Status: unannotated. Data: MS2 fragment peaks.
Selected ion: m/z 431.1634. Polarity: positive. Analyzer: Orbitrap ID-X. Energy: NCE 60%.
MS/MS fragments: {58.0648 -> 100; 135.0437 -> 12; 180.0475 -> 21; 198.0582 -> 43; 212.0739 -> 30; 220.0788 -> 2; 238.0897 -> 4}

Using [M+H]+, the arithmetic 431.1634 - 1.0073 gives 430.1561 Da for M.
Formula: C22H26N2O5S, -0.3 ppm, RDBE 11 (one of 103 candidates at 5 ppm).
Going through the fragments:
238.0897 C12H16NO2S+, loss of C10H11NO3
212.0739 C10H14NO2S+, loss of C12H13NO3
198.0582 C9H12NO2S+, loss of C13H15NO3
180.0475 C9H10NOS+, loss of C13H17NO4
135.0437 C8H7O2+, loss of C14H20N2O3S; methylenedioxybenzyl or methoxybenzoyl
58.0648 C3H8N+, loss of C19H19NO5S
The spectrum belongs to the C22H26N2O5S compound COC(=O)c1c(NC(=O)Cc2ccc3c(c2)OCO3)sc2c1CC(C)(C)NC2(C)C.
